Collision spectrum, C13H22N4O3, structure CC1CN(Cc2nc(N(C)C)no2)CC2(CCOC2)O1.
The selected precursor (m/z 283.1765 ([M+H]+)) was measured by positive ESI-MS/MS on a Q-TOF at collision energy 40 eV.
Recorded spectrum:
71.013(34) (C3H3O2+), 72.082(48) (C4H10N+), 84.081(565) (C5H10N+), 85.029(23) (C4H5O2+), 85.089(70) (C5H11N+), 86.097(94) (C5H12N+), 100.076(32) (C5H10NO+), 114.092(95) (C6H12NO+), 140.108(115) (C8H14NO+), 170.118(1000) (C9H16NO2+)
